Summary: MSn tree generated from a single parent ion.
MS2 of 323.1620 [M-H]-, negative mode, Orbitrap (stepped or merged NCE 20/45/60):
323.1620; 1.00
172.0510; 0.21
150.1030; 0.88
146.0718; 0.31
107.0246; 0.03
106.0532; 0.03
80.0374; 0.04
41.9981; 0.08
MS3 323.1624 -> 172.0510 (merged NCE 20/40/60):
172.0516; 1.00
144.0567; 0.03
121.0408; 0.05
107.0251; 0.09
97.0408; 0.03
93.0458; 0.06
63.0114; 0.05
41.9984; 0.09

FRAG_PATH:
C17H19N6O- -(C8H13N3)-> C9H6N3O-
Formula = C17H20N6O
Smiles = n1cc(C2CCCN(C(=O)Nc3cc(C)c4nccn4c3)C2)c[nH]1
